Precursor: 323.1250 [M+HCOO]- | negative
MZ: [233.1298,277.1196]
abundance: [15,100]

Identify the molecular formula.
C14H18N2O4
Q: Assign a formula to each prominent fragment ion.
277.1196 C14H17N2O4-, 233.1298 C13H17N2O2-
Characteristic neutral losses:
CH2O2 (formic acid from the adduct) to 277.1196
2D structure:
C(=O)(NC1CCOC(C)(C)C1)c1cccc(C(=O)O)n1
Molecule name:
6-[(2,2-dimethyloxan-4-yl)carbamoyl]pyridine-2-carboxylic acid
Which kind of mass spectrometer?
Orbitrap ID-X
CE:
NCE 15
